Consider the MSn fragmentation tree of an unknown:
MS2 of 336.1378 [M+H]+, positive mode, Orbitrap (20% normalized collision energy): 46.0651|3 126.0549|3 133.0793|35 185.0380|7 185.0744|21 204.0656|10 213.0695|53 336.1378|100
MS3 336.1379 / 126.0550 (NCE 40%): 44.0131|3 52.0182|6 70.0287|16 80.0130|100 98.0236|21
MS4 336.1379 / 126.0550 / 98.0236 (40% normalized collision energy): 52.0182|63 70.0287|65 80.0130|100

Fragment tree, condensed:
C16H22N3O3S+, minus C10H14N2OS gives C6H8NO2+, minus C2H4 gives C4H4NO2+
Formula	C16H21N3O3S
Smiles	C(C)N=C1SC(C(=O)Nc2ccccc2OC)CC(=O)N1CC
Name	3-ethyl-2-(ethylimino)-N-(2-methoxyphenyl)-4-oxo-1,3-thiazinane-6-carboxamide
